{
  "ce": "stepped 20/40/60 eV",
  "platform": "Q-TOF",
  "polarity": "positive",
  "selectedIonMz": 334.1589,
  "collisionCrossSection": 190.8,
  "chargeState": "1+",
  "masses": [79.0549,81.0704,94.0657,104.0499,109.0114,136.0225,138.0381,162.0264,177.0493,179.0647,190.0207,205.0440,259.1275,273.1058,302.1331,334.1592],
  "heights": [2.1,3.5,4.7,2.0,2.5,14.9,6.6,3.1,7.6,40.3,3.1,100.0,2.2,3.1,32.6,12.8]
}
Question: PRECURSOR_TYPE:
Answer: [M+H]+
Question: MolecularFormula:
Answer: C17H23N3O2S
Question: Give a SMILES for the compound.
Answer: COC(C)(CNC(=O)c1cc(-c2csc(C)n2)cn1C)C1CC1
